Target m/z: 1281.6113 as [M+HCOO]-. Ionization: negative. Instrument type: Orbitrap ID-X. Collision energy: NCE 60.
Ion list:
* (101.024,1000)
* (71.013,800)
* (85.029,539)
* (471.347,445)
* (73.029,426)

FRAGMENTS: 101.024 C4H5O3-; 85.029 C4H5O2-; 73.029 C3H5O2-; 71.013 C3H3O2-
FORMULA: C59H96O27
RDBE: 12
GROUPS: ester; alcohol; glycoside
NAME: leiyemudanoside B
SMILES: CC1OC(OC2C(CO)OC(OCC3OC(OC(=O)C45CCC(C)(C)CC4C4=CCC6C7(C)CCC(OC8OCC(O)C(OC9OC(CO)C(O)C(O)C9O)C8O)C(C)(CO)C7CCC6(C)C4(C)CC5)C(O)C(O)C3O)C(O)C2O)C(O)C(O)C1O
MAIN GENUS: Akebia
